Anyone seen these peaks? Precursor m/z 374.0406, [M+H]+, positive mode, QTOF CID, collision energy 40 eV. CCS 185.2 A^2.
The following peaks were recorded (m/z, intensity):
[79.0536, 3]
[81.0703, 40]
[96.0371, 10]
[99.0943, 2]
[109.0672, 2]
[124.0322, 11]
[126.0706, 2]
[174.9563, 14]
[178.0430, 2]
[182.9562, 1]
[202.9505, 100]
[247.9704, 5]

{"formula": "C15H17BrFNO4", "groups": "carboxylic acid; amide; benzene ring; aryl fluoride; aryl bromide", "smiles": "O=C(COc1ccc(Br)cc1F)NC1CCC(C(=O)O)CC1"}
